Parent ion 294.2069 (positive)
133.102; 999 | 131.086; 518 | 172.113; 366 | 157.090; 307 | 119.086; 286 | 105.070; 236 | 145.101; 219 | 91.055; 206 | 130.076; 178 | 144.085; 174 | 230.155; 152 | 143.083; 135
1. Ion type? [M+H]+
2. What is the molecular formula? C17H27NO3
3. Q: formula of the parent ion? C17H28NO3+
4. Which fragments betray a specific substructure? 91.055 = benzyl/tropylium
5. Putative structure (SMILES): COC(CN1CC(c2cc(C)ccc2C)OCC1C)OC
6. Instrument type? Bruker timsTOF Pro 2
7. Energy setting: 40 eV
8. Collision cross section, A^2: 172.7
